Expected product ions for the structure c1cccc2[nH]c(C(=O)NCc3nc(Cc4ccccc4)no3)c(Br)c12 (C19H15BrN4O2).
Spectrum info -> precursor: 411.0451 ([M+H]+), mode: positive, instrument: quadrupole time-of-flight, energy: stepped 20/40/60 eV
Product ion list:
221.9557	999	C9H5BrNO+
193.9606	287	C8H5BrN+
166.9496	157
411.0456	46	C19H16BrN4O2+
91.0552	41	C7H7+
133.0768	31	C8H9N2+
CCS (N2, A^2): 186.5
